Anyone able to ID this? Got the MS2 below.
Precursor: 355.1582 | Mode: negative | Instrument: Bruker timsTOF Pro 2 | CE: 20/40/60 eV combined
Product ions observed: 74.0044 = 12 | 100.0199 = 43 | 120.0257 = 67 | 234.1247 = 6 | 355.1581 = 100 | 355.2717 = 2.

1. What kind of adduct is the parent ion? [M-H]-
2. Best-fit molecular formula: C19H21FN4O2
3. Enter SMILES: C1CCC(CNC(=O)c2ccc(F)c(C#N)c2)C(c2cnn(CC)c2)O1
